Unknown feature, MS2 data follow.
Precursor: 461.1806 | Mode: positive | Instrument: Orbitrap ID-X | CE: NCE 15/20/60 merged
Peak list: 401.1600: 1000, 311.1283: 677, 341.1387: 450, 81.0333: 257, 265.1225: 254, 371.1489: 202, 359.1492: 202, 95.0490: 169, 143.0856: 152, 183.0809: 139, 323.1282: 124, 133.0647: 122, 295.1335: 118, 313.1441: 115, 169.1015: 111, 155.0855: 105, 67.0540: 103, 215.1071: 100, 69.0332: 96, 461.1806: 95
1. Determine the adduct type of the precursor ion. [M+H]+
2. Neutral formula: C24H28O9
3. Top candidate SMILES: CC(=O)OCC12C(=O)CC(C)C3(CC(c4ccoc4)OC3=O)C1CCC(OC(C)=O)C21CO1
4. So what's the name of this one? Teucryeminone
5. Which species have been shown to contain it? Teucrium yemense, Teucrium brevifolium
